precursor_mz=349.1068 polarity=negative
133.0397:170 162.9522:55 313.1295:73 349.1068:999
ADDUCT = [M+Cl]-
FORMULA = C16H18N4O3
PRECURSOR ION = C16H18ClN4O3-
FRAGMENTS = 313.1295 C16H17N4O3-
SMILES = C(=O)(Cc1c(C)noc1C)NCCn1cc(-c2ccoc2)cn1
INSTRUMENT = Orbitrap ID-X
COLLISION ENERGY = stepped or merged NCE 15/20/60
